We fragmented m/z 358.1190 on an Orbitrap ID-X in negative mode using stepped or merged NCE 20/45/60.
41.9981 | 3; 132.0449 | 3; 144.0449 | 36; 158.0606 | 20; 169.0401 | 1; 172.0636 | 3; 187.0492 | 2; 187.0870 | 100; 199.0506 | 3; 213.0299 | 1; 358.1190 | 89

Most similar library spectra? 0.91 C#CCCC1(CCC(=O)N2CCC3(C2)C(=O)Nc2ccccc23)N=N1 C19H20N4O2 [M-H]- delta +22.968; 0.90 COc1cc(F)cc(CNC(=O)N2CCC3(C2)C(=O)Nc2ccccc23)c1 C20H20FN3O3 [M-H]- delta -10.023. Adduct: [M-H]-. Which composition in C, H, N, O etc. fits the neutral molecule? C21H17N3O3. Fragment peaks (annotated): 187.0870 C11H11N2O-, 158.0606 C10H8NO-, 144.0449 C9H6NO-. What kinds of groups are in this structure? amide; lactam; benzene ring; pyridine; pyrrolidine. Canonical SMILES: O=C(c1c[nH]c(=O)c2ccccc12)N1CCC2(C1)C(=O)Nc1ccccc12.
